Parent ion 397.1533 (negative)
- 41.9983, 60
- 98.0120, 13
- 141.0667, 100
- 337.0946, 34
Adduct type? [M-H]-. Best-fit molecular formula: C19H27ClN2O5. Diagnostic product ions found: 41.9983 = cyanate. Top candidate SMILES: COC(=O)CC(NC(=O)C(NC(=O)OC(C)C)C(C)C)c1ccc(Cl)cc1. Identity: (S,S)-Valifenalate. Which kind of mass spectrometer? Orbitrap ID-X, MSn scans merged into one pseudo-MS2. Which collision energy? NCE 15/20/40/60 merged.
